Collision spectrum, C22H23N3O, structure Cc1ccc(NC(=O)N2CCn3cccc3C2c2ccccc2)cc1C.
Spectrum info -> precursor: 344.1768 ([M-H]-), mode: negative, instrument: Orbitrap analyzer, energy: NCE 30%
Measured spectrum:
117.0453 (9, C7H5N2-), 119.0607 (32, C7H7N2-), 120.0811 (100, C8H10N-), 146.0603 (17, C9H8NO-), 189.1021 (42, C11H13N2O-), 197.1072 (8, C13H13N2-), 344.1765 (9)
